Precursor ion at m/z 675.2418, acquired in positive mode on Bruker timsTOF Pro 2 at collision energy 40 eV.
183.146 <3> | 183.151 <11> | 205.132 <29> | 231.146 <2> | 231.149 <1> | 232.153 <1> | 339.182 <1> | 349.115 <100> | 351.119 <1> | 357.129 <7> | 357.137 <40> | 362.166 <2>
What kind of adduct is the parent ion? [2M+Na]+
Neutral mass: 326.1267
Formula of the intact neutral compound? C18H18N2O4
Can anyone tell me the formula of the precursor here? C36H36N4NaO8+
Double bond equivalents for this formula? 11
Q: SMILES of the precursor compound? COC(=O)C1c2ccccc2CCN1C(=O)c1ccn(C)c(=O)c1
